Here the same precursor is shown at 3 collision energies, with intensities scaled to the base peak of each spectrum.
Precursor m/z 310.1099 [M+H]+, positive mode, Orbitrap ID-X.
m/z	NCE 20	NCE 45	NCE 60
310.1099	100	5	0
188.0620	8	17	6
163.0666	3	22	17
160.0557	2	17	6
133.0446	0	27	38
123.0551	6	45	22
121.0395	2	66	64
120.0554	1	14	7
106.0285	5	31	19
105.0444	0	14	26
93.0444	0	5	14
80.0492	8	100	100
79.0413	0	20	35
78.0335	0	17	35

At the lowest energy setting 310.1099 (C16H13FN5O+) is the base peak; at the highest, 80.0492 (C5H6N+) is.
Top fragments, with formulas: 188.0620 C10H7FN3+, 163.0666 C9H8FN2+, 123.0551 C6H7N2O+, 121.0395 C6H5N2O+, 120.0554 C6H6N3+, 106.0285 C6H4NO+, 105.0444 C6H5N2+, 93.0444 C5H5N2+. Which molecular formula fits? C16H12FN5O. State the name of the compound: N'-{[3-(4-fluorophenyl)-1H-pyrazol-4-yl]methylene}isonicotinohydrazide. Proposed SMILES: O=C(NN=Cc1cn[nH]c1-c1ccc(F)cc1)c1ccncc1.
